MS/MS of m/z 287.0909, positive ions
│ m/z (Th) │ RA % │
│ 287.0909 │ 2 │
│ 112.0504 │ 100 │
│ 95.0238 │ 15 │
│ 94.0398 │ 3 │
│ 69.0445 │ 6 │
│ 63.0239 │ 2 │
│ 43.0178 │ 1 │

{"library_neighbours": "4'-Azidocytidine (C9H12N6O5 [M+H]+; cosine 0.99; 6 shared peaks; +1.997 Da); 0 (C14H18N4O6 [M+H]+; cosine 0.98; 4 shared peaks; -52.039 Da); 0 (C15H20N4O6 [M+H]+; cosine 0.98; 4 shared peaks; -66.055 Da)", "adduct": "[M+H]+", "formula": "C9H11FN6O4", "rdbe": "7", "name": "Azvudine", "smiles": "C1(O)C(F)C(n2ccc(N)nc2=O)OC1(CO)N=[N+]=[N-]", "instrument": "Orbitrap ID-X", "collision_energy": "stepped or merged NCE 15/20/60"}
